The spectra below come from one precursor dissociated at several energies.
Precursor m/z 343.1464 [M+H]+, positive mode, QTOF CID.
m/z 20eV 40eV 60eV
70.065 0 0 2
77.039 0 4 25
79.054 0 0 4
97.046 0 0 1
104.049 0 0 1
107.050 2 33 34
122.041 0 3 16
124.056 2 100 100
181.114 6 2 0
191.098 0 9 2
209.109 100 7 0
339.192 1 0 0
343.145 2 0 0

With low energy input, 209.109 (C11H14FN2O+) is the prominent product ion; with high energy input, 124.056 (C7H7FN+) is.
1. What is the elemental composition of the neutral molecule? C19H19FN2O3
2. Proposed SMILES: CN(C(=O)Cc1cccc(O)c1)C1CCN(c2ccccc2F)C1=O
3. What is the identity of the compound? N-[1-(2-fluorophenyl)-2-oxopyrrolidin-3-yl]-2-(3-hydroxyphenyl)-N-methylacetamide
